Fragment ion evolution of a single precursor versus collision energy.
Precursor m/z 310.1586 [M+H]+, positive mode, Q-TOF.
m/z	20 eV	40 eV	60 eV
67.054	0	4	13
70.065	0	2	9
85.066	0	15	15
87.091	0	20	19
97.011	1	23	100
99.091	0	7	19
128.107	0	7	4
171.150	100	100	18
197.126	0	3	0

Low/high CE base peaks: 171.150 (C9H19N2O+) / 97.011 (C5H5S+).
{"fragments": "171.150 C9H19N2O+; 99.091 C5H11N2+; 97.011 C5H5S+; 87.091 C4H11N2+; 85.066 C5H9O+; 67.054 C5H7+", "formula": "C15H23N3O2S", "smiles": "O=C(NCc1cccs1)N1CCN(CC2CCCO2)CC1"}
